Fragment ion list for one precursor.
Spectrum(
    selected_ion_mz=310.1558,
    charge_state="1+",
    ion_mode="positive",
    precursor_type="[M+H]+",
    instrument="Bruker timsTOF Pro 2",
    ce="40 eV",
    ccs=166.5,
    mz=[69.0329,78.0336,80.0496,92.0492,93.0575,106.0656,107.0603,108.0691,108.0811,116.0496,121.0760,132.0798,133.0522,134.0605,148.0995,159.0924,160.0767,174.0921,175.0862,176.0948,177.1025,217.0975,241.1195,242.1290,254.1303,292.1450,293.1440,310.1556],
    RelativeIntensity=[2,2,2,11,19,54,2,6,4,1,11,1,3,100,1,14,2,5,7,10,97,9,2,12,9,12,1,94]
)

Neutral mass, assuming [M+H]+: 310.1558 - 1.0073 = 309.1485 Da.
Got 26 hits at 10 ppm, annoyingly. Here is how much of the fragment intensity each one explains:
C18H19N3O2 +2.6 ppm, 100%
C13H20ClN7 +5.3 ppm, 96%
C11H16FN9O +7.6 ppm, 100%
Rather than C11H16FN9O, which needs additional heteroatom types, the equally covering C18H19N3O2 is selected (+2.6 ppm, RDBE 11).
What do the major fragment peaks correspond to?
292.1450 C18H18N3O+, loss of water (H2O)
242.1290 C14H16N3O+, loss of C4H4O
177.1025 C10H13N2O+, loss of C8H7NO
159.0924 C10H11N2+, loss of C8H9NO2
134.0605 C8H8NO+, loss of C10H12N2O
106.0656 C7H8N+, loss of C11H12N2O2
93.0575 C6H7N+, loss of C12H13N2O2
For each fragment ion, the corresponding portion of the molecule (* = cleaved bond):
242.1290 *N(*)c1ccc(NC(=O)CCc2cccnc2)cc1
177.1025 *Nc1ccc(N2CCCC2=O)cc1
134.0605 *C(=O)CCc1cccnc1
106.0656 *CCc1cccnc1
We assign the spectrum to N-[4-(2-oxopyrrolidin-1-yl)phenyl]-3-(pyridin-3-yl)propanamide, formula C18H19N3O2, SMILES O=C(CCc1cccnc1)Nc1ccc(N2CCCC2=O)cc1.
